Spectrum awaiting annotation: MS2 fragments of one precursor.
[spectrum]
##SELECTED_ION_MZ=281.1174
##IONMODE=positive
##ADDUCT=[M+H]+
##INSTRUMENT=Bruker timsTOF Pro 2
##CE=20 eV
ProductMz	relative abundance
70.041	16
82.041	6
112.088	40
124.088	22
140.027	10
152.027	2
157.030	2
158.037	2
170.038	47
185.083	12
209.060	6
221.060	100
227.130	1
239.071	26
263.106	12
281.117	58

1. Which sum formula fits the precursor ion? C13H18ClN4O+
2. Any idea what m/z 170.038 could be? C8H9ClNO+
3. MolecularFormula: C13H17ClN4O
4. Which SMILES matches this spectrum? CC(C)n1ncnc1CNc1cccc(CO)c1Cl
5. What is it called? [2-chloro-3-({[1-(propan-2-yl)-1H-1,2,4-triazol-5-yl]methyl}amino)phenyl]methanol
